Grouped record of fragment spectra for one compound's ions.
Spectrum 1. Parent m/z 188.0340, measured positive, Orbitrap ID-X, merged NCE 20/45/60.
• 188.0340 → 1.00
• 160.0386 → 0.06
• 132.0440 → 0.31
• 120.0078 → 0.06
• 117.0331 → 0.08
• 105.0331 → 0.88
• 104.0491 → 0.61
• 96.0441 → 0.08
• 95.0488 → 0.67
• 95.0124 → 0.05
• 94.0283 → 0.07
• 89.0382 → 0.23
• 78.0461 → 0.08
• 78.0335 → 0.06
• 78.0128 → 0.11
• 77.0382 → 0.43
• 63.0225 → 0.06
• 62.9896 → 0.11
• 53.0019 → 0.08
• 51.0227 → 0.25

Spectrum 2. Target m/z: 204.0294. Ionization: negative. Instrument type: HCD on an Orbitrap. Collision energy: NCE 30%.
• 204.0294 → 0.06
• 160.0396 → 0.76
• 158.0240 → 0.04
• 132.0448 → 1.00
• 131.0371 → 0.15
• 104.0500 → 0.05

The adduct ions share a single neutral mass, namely 205.0373 from 188.0340 as [M+H-H2O]+, 205.0367 from 204.0294 as [M-H]-.
Question: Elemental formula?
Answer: C10H7NO4
Question: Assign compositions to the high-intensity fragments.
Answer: from the [M-H]- precursor, 160.0396 C9H6NO2-; 158.0240 C9H4NO2-; 132.0448 C8H6NO-; 131.0371 C8H5NO-
Question: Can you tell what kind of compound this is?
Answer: Pyridines and derivatives
Question: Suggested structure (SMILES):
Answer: O=C(O)c1ccc(-c2ccco2)[nH]c1=O
